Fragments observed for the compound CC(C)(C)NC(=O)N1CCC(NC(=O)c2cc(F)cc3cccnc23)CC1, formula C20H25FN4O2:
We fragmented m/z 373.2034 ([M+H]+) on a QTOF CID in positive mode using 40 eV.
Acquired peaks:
    [84.0817:0.266] "C5H10N+"
    [128.0715:0.029]
    [146.0410:0.023] "C9H5FN+"
    [173.0516:1.000] "C10H6FN2+"
    [174.0358:0.671] "C10H5FNO+"
    [191.0623:0.241] "C10H8FN2O+"
    [203.0615:0.021] "C11H8FN2O+"
    [256.1245:0.021] "C15H15FN3+"
    [257.1086:0.026] "C15H14FN2O+"
    [274.1358:0.119] "C15H17FN3O+"
CCS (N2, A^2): 187.2
